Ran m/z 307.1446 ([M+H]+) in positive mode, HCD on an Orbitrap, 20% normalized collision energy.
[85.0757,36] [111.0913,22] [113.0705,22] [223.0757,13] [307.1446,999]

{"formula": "C19H18N2O2", "fragments": "85.0757 C4H9N2+", "smiles": "c1c(N2CCNCC2)oc2c(-c3ccccc3)cccc2c1=O"}
